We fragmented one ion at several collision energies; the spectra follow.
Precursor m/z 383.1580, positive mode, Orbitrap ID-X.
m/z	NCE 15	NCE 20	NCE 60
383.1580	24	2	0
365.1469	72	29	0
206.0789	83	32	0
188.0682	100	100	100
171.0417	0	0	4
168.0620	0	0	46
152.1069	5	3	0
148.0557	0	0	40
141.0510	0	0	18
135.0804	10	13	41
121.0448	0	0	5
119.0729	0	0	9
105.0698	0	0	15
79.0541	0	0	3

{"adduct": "[M+H]+", "fragments": "365.1469 C19H20F3N2O2+, 206.0789 C9H11F3NO+, 188.0682 C9H9F3N+, 168.0620 C9H8F2N+, 141.0510 C8H7F2+, 135.0804 C9H11O+, 105.0698 C8H9+", "formula": "C19H21F3N2O3", "smiles": "COc1ccc(CCNC(=O)NCC(O)c2ccc(C(F)(F)F)cc2)cc1"}
